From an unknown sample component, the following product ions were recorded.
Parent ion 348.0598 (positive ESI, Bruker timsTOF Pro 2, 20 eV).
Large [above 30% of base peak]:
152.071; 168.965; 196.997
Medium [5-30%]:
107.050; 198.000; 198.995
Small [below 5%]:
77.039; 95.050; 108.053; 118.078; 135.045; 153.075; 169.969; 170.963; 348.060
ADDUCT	[M+H]+
FORMULA	C17H18BrNO2
GROUPS	amide; benzene ring; aryl bromide
NAME	N-[1-(4-bromophenyl)propyl]-2-phenoxyacetamide
SMILES	c1cc(C(CC)NC(=O)COc2ccccc2)ccc1Br
